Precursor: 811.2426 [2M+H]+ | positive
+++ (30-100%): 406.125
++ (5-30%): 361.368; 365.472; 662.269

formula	C19H23N3O3S2
instrument	Bruker timsTOF Pro 2
collision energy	20 eV
ccs	257.9
